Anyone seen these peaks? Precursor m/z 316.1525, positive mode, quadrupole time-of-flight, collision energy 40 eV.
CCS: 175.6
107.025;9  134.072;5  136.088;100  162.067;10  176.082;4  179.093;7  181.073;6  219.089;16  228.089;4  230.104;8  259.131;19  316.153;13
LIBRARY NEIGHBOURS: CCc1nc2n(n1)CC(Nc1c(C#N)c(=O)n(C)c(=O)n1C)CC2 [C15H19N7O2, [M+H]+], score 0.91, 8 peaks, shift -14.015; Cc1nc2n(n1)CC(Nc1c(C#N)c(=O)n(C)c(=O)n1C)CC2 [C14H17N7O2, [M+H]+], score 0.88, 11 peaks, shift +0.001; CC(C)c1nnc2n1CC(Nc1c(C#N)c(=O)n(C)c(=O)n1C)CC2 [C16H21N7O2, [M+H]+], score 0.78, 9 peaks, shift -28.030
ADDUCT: [M+H]+
CANDIDATE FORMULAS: C19H22FNS (-1.5 ppm), C14H17N7O2 (+2.7 ppm), C16H23F2NOS (-5.1 ppm), C11H21N7O2S (-8.0 ppm), C13H24F3NO2S (-8.8 ppm); 38 CHNOPSFCl formulas within 10 ppm
FORMULA: C14H17N7O2
PRECURSOR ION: C14H18N7O2+
FRAGMENTS: 259.131 C12H15N6O+; 219.089 C10H11N4O2+; 162.067 C8H8N3O+; 136.088 C7H10N3+; 107.025 C5H3N2O+
GROUPS: nitrile; pyrimidine
SMILES: c1(=O)n(C)c(NC2CCc3nnc(C)n3C2)c(C#N)c(=O)n1C
